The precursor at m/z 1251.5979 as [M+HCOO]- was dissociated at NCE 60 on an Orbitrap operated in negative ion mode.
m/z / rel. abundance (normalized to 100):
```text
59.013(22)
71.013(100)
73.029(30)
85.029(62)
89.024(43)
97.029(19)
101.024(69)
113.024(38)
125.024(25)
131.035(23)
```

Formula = C58H94O26
Class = Prenol lipids / Triterpenoids
Np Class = Terpenoids > Triterpenoids > Oleanane triterpenoids
Smiles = CC(C)=CC1CC(C)(O)C2C3CCC4C5(C)CCC(OC6OCC(O)C(OC7OC(COC8OC(CO)C(O)C(O)C8O)C(O)C(O)C7OC7OCC(O)C(O)C7O)C6OC6OC(C)C(O)C(O)C6O)C(C)(C)C5CCC4(C)C34COC2(C4)O1
Name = Jujuboside A
